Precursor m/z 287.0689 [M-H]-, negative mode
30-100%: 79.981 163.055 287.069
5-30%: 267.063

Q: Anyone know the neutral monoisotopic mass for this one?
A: 288.0755
Q: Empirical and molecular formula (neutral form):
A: C9H15F3N2O3S
Q: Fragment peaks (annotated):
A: 267.063 C9H13F2N2O3S-; 163.055 C5H11N2O2S-; 79.981 H2NO2S-
Q: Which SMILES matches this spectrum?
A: NS(=O)(=O)C1CCCN(C(=O)CCC(F)(F)F)C1
Q: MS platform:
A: Bruker timsTOF Pro 2
Q: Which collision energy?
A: 20 eV
Q: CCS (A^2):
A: 157.4
